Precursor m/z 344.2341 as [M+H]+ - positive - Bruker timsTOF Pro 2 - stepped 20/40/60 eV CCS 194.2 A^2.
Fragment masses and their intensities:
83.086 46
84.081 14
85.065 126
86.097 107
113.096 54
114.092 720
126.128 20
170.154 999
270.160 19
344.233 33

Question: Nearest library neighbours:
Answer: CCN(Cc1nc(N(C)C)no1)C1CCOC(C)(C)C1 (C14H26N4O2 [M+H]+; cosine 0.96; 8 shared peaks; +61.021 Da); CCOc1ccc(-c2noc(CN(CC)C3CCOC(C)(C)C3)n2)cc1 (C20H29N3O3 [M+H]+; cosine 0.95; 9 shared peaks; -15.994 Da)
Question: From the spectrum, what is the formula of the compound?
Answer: C20H29N3O2
Question: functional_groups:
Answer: tertiary amine, benzene ring
Question: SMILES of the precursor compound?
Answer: C1C(N(CC)Cc2nc(-c3ccc(CC)cc3)no2)CCOC1(C)C
